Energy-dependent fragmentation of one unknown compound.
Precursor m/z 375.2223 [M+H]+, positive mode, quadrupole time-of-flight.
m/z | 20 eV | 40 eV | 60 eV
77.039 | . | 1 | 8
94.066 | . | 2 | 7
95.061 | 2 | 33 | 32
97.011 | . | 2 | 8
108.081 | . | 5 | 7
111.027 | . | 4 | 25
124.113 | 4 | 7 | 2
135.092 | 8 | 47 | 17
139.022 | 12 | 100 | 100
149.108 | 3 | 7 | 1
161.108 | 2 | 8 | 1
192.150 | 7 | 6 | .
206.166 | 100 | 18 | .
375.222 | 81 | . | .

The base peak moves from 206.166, C12H20N3+, at the lowest energy to 139.022, C7H7OS+, at the highest.
- What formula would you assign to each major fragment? 206.166 C12H20N3+, 139.022 C7H7OS+, 135.092 C8H11N2+, 111.027 C6H7S+, 95.061 C5H7N2+
- Suggest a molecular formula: C20H30N4OS
- Candidate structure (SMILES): CCc1ccsc1C(=O)N(C)CC1CCCN(CC)C1c1cnn(C)c1
